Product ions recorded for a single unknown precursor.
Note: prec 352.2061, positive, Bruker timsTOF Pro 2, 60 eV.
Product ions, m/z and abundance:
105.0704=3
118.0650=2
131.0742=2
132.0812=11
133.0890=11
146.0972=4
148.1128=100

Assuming [M+H]+, subtracting the adduct gives 352.2061 - 1.0073 = 351.1988 Da for the neutral.
Of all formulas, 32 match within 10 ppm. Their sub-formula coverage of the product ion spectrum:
C26H25N +0.4 ppm, 100%
C16H23F2N7 +1.5 ppm, 100%
C18H29N3O2S +2.2 ppm, 100%
While C18H29N3O2S and C26H25N explain an equal share of the peaks, the assignment goes to C18H29N3O2S (+2.2 ppm, RDBE 6).
Consistent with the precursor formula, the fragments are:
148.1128 C10H14N+, loss of C8H16N2O2S
146.0972 C10H12N+, loss of C8H18N2O2S
133.0890 C9H11N+, loss of C9H19N2O2S
132.0812 C9H10N+, loss of C9H20N2O2S
105.0704 C8H9+, loss of C10H21N3O2S
The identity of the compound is Cc1ccc(N2CCN(S(=O)(=O)N3CCC(C)CC3)CC2)c(C)c1, formula C18H29N3O2S.
